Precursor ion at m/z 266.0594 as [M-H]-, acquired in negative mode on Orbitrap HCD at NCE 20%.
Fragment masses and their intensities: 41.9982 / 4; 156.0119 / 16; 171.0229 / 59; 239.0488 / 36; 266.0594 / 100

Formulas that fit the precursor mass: C12H6FN7 (-0.7 ppm), C6H13F4N3O2S (+0.8 ppm), C6H14ClN7OS (-0.9 ppm), C11H16ClF2NS (+2.5 ppm), C11H13N3O3S (-4.1 ppm); 14 CHNOPSFCl formulas within 5 ppm
Top-ranked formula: C11H13N3O3S
Assign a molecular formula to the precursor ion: C11H12N3O3S-
Chemical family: Benzenoids > Benzene and substituted derivatives > Benzenesulfonamides
Structure, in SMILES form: c1cc(N)ccc1S(=O)(=O)Nc1onc(C)c1C
Exam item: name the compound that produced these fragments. sulfisoxazole
